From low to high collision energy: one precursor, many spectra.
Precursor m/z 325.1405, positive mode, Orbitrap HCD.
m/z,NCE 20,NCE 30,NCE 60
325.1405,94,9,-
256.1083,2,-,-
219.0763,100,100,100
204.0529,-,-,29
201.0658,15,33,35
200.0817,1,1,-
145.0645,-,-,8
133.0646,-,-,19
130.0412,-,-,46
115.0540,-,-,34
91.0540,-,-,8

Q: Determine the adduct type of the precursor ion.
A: [M+H]+
Q: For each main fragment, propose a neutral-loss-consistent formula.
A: 201.0658 C11H9N2O2+
Q: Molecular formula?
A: C16H16N6O2
Q: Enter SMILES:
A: COc1ccccc1-c1cc(C(=O)N2CC(n3nccn3)C2)[nH]n1
